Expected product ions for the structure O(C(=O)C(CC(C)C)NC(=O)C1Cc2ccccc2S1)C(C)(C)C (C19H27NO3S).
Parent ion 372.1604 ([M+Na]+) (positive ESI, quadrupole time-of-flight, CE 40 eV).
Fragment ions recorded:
mz,intensity
73.0642,8
78.0465,4
108.0778,5
108.0829,5
135.1189,5
164.0790,4
203.0134,100
223.0599,5
316.0993,62
318.0924,10
Ion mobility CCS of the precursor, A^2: 191.6
